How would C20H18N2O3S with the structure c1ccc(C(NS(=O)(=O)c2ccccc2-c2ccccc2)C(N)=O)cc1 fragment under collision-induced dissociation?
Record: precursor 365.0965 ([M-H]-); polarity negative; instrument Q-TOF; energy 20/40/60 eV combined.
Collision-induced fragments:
strong (>30%): 365.098 [C20H17N2O3S-] 322.092 [C19H16NO2S-] 217.033 [C12H9O2S-] 153.071 [C12H9-]
CCS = 180.9
